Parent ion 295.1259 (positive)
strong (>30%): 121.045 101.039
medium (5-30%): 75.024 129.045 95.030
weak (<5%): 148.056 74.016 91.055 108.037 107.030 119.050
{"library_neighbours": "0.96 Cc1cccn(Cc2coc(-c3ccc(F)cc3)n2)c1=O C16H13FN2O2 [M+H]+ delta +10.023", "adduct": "[M+H]+", "formula": "C15H16F2N2O2", "precursor_ion": "C15H17F2N2O2+", "fragments": "148.056 C9H7FN+", "smiles": "OCC1CC(F)CN1Cc1coc(-c2ccc(F)cc2)n1", "instrument": "Bruker timsTOF Pro 2", "collision_energy": "60 eV", "ccs": "168.1"}
